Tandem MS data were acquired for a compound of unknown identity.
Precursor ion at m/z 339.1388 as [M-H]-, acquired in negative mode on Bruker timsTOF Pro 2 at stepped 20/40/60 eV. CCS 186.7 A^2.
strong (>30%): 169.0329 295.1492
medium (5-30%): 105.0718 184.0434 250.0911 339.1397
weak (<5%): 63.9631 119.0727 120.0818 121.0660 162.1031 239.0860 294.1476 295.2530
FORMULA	C16H24N2O4S
NAME	5-(dimethylamino)-1-(4-ethylbenzenesulfonyl)piperidine-3-carboxylic acid
SMILES	C1C(C(=O)O)CN(S(=O)(=O)c2ccc(CC)cc2)CC1N(C)C
